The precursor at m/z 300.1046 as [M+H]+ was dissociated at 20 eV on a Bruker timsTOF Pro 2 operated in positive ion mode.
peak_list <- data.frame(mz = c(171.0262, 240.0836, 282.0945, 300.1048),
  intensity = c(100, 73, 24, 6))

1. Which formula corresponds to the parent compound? C14H15F2NO4
2. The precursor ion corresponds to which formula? C14H16F2NO4+
3. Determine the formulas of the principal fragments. 282.0945 C14H14F2NO3+; 240.0836 C12H12F2NO2+; 171.0262 C8H5F2O2+
4. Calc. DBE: 7
5. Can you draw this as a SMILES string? COc1c(F)ccc(F)c1C(=O)N1CCCC1CC(=O)O
6. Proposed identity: 2-[1-(3,6-difluoro-2-methoxybenzoyl)pyrrolidin-2-yl]acetic acid
